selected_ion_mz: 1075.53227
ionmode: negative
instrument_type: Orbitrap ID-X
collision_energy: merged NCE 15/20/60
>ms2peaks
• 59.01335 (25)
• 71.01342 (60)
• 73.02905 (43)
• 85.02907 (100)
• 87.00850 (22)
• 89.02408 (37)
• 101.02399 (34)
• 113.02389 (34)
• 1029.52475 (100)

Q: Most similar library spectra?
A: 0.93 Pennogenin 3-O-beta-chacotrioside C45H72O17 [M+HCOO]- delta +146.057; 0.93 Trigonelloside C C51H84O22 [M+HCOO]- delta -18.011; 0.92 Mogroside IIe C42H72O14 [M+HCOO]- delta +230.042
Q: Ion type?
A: [M+HCOO]-
Q: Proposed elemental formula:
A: C51H82O21
Q: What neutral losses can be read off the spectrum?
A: CH2O2 (formic acid from the adduct) to 1029.52475
Q: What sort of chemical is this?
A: Steroids and steroid derivatives / Steroidal glycosides
Q: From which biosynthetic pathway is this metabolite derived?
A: Terpenoids > Steroids
Q: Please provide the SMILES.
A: CC1CCC2(OC1)OC1CC3C4CC=C5CC(OC6OC(CO)C(OC7OC(C)C(OC8OC(C)C(O)C(O)C8O)C(O)C7O)C(O)C6OC6OC(C)C(O)C(O)C6O)CCC5(C)C4CCC3(C)C1(O)C2C
Q: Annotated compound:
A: Chonglou Saponin VII
Q: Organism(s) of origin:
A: Paris polyphylla, Trachycarpus wagnerianus, Trachycarpus fortunei and others
